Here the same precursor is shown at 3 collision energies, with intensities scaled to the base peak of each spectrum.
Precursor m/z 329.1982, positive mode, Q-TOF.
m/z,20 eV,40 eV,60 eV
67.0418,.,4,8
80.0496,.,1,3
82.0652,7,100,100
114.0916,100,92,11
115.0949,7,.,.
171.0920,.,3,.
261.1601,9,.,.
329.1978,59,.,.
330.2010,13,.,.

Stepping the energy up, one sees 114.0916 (C6H12NO+) lose its lead to 82.0652 (C5H8N+).
ADDUCT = [M+H]+
FRAGMENTS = 114.0916 C6H12NO+, 82.0652 C5H8N+
FORMULA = C18H24N4O2
SMILES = COC1CC(C(=O)NCc2ccccc2Cn2cccn2)N(C)C1
